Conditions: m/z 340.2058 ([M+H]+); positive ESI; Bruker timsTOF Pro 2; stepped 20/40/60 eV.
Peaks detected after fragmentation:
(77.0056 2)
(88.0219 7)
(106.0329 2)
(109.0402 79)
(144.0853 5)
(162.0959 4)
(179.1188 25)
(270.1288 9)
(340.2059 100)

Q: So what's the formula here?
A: C17H29N3O2S
Q: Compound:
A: 7,7-dimethyl-4-[5-methyl-1-(pentan-3-yl)-1H-pyrazole-4-carbonyl]-1lambda4,4-thiazepan-1-one
Q: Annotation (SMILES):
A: CCC(CC)n1ncc(C(=O)N2CCS(=O)C(C)(C)CC2)c1C
